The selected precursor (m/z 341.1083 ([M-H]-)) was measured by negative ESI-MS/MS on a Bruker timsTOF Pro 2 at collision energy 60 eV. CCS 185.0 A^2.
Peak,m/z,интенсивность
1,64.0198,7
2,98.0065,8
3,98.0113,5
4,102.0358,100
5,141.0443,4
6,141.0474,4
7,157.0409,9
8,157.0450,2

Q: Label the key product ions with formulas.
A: 157.0409 C9H5N2O-; 102.0358 C7H4N-; 98.0113 C3H2N2O2-; 98.0065 C4H4NS-; 64.0198 C4H2N-
Q: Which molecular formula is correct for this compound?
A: C17H18N4O2S
Q: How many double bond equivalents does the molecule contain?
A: 11
Q: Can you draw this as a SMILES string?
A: N(CC(=O)NC(C)(C)c1ncc(C)s1)C(=O)c1ccc(C#N)cc1
